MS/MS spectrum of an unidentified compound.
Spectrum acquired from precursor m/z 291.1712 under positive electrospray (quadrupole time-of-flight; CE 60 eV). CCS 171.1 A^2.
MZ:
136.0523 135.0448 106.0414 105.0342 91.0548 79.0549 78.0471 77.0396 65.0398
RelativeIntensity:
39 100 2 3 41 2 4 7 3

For [M+H]+ the neutral molecule weighs 291.1712 - 1.0073 = 290.1639.
Mass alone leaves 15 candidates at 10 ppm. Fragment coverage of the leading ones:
C9H22N8OS +0.7 ppm, 78%
C16H22N2O3 +3.0 ppm, 100%
C11H23ClN6O +6.0 ppm, 74%
C10H23N6O2P +6.6 ppm, 49%
C11H20F2N6O -9.5 ppm, 79%
Best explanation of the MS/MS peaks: C16H22N2O3 (+3.0 ppm, RDBE 7).
Proposed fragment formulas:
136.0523 C8H8O2+, loss of C8H15N2O
135.0448 C8H7O2+, loss of C8H16N2O
105.0342 C7H5O+, loss of C9H18N2O2
91.0548 C7H7+, loss of C9H16N2O3; benzyl/tropylium
78.0471 C6H6+, loss of C10H17N2O3
77.0396 C6H5+, loss of C10H18N2O3; phenyl
These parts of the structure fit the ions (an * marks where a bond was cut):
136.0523 *c1cccc(OC)c1OC
135.0448 *c1cccc(OC)c1OC
Annotation: COc1cccc(CNc2cc(C(C)(C)C)on2)c1OC, C16H22N2O3
